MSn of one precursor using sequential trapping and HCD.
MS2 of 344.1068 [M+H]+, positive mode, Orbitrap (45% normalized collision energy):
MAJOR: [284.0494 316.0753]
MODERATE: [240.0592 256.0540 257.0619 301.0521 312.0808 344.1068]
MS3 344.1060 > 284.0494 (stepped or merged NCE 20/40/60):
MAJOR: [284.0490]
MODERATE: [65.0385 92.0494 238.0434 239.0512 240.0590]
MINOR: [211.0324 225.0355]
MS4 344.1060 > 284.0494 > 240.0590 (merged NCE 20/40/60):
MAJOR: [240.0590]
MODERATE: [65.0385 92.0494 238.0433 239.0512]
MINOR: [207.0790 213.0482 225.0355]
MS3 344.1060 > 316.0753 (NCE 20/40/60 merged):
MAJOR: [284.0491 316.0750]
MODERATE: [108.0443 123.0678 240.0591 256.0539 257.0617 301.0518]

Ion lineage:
C17H18N3O3S+ -(C3H8O)-> C14H10N3O2S+ -(CO2)-> C13H10N3S+
C17H18N3O3S+ -(C2H4)-> C15H14N3O3S+
1. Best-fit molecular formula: C17H17N3O3S
2. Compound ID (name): ethyl 4-(2-methoxyanilino)-5-methylthieno[2,3-d]pyrimidine-6-carboxylate
3. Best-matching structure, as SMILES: CCOC(=O)c1sc2ncnc(Nc3ccccc3OC)c2c1C
